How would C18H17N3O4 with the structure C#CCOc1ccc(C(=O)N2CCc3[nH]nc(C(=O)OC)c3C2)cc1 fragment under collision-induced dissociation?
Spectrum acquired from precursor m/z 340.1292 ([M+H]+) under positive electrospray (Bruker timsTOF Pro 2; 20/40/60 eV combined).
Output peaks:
strong (>30%): 159.045
medium (5-30%): 77.040 103.055 121.030 131.050 340.130
